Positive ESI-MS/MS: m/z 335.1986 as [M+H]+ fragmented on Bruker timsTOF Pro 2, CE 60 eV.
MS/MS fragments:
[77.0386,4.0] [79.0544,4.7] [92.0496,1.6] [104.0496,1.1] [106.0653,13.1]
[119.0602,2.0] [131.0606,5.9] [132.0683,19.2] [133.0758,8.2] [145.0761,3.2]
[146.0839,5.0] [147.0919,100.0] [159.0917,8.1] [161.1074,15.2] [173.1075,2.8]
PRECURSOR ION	C19H23N6+
FORMULA	C19H22N6
SMILES	CC1CCN(C)c2ccccc2N1Cc1nnnn1-c1ccccc1
